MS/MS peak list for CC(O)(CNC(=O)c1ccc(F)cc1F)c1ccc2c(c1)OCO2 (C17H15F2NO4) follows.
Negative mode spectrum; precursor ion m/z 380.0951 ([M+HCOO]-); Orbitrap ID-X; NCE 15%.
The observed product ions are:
peak_list = [(334.089, 100), (314.083, 11), (44.998, 18)]
